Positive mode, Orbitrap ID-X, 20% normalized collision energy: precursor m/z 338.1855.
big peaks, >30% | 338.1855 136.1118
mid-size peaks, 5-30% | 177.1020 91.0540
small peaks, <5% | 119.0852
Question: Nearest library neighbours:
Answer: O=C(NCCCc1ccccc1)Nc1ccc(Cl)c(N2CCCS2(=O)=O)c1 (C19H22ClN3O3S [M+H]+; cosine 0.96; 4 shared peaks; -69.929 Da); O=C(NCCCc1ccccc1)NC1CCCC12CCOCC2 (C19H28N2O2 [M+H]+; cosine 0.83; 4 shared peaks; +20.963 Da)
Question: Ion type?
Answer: [M+H]+
Question: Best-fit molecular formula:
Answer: C20H23N3O2
Question: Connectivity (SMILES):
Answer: CCN1C(=O)Cc2cc(NC(=O)NCCCc3ccccc3)ccc21
